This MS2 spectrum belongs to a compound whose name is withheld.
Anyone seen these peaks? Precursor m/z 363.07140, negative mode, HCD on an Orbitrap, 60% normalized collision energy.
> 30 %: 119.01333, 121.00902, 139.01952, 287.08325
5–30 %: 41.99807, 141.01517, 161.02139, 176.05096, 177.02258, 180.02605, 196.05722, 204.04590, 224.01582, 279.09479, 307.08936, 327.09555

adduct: [M+Cl]-
neutral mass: 328.1035
precursor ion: C15H15ClF3N2O3-
fragments: 287.08325 C15H12FN2O3-, 121.00902 C7H2FO-, 119.01333 C7H3O2-
diagnostic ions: 41.99807 = cyanate
formula: C15H15F3N2O3
rdbe: 8
groups: amide; lactam; phenol; benzene ring; piperazine; trifluoromethyl
smiles: O=C(c1cc(O)ccc1C(F)(F)F)N1CCN(C2CC2)C(=O)C1
